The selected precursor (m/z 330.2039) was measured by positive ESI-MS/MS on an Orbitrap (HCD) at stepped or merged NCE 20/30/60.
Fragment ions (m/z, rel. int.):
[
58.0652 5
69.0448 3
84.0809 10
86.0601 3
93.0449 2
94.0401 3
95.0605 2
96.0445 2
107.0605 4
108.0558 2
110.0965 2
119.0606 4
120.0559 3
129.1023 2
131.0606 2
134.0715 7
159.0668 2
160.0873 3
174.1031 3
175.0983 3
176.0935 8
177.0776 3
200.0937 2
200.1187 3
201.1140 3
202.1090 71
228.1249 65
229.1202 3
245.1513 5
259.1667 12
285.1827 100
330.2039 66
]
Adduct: [M+H]+
Neutral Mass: 329.1964
Precursor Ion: C16H24N7O+
Fragments: 285.1827 C15H21N6+, 259.1667 C13H19N6+, 228.1249 C12H14N5+, 202.1090 C10H12N5+, 84.0809 C5H10N+
Neutral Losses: CH3NO (formamide (or NH3 + CO)) to 285.1827
Formula: C16H23N7O
Rdbe: 9
Groups: amide, tertiary amine, aniline nitrogen, piperazine, pyrazole, pyrimidine
Smiles: Cc1cc(-n2cccn2)nc(N2CCN(C(C)(C)C(N)=O)CC2)n1
